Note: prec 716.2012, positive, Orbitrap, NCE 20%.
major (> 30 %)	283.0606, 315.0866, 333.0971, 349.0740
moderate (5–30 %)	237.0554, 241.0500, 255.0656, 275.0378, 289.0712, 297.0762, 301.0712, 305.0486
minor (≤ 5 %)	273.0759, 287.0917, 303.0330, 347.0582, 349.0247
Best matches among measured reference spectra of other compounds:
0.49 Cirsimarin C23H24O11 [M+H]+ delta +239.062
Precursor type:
[M+NH4]+
Write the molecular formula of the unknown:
C34H34O14S
Molecular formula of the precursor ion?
C34H38NO14S+
Annotate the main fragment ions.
349.0740 C17H17O6S+; 333.0971 C17H17O7+; 315.0866 C17H15O6+; 289.0712 C15H13O6+; 283.0606 C16H11O5+
What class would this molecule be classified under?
Organoheterocyclic compounds > Naphthopyrans > Naphthopyranones
Compound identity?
(-)-BE-52440A
Write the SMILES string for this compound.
COC(=O)CC1CC2(SC34CC(CC(=O)OC)OC(C)C3(O)C(=O)c3c(O)cccc3C4=O)C(=O)c3cccc(O)c3C(=O)C2(O)C(C)O1
